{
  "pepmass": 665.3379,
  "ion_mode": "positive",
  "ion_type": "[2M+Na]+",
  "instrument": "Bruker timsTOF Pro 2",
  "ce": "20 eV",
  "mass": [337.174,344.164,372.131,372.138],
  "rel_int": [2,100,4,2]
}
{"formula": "C18H24FNO3", "fragments": "344.164 C18H24FNNaO3+", "rdbe": "7"}
